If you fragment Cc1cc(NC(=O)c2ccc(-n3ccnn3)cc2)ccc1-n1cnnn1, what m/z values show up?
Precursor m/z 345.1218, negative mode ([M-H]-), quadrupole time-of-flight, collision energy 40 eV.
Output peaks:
+++ (30-100%):
172.052 [C9H6N3O-], 145.064
++ (5-30%):
249.091, 248.084 [C15H10N3O-], 158.036, 144.057 [C8H6N3-], 116.050 [C8H6N-], 115.042 [C8H5N-]
+ (0-5%):
262.100 [C16H12N3O-], 221.097, 156.057 [C9H6N3-], 129.046 [C8H5N2-]
